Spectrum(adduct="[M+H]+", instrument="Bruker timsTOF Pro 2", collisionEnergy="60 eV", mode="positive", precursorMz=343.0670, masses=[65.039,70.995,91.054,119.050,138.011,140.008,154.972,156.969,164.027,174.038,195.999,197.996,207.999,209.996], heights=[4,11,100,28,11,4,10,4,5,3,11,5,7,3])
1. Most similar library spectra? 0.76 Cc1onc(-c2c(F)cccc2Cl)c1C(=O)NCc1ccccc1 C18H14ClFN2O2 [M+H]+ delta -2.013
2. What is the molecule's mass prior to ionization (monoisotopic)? 342.0594
3. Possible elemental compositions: C18H15ClN2OS (+1.1 ppm), C11H14F3N2O5P (+1.4 ppm), C16H17ClFO3P (+2.7 ppm), C15H13ClF2N2O3 (+4.2 ppm), C8H18F3N2O5PS (-8.5 ppm); 119 CHNOPSFCl formulas within 10 ppm
4. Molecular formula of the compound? C18H15ClN2OS
5. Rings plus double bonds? 12
6. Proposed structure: Cc1ccccc1C(=O)NCc1cnc(-c2ccc(Cl)cc2)s1
